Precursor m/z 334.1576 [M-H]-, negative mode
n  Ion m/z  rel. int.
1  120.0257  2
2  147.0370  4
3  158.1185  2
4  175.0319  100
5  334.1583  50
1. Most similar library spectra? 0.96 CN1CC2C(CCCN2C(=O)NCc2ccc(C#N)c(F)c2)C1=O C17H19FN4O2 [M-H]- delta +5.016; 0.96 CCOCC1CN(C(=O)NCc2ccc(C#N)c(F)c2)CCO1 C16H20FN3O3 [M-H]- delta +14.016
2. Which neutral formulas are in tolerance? C10H22FN9OS (-1.0 ppm), C17H22FN3O3 (+1.1 ppm), C20H21N3O2 (+4.5 ppm); 35 CHNOPSFCl formulas within 10 ppm
3. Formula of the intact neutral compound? C17H22FN3O3
4. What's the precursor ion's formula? C17H21FN3O3-
5. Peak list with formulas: 175.0319 C9H4FN2O-, 147.0370 C8H4FN2-
6. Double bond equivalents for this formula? 8
7. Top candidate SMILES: COCC1CN(C(=O)NCc2ccc(C#N)c(F)c2)CC(C)(C)O1
8. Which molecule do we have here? N-[(4-cyano-3-fluorophenyl)methyl]-6-(methoxymethyl)-2,2-dimethylmorpholine-4-carboxamide
9. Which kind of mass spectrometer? Bruker timsTOF Pro 2
10. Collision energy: 20 eV
11. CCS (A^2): 192.3
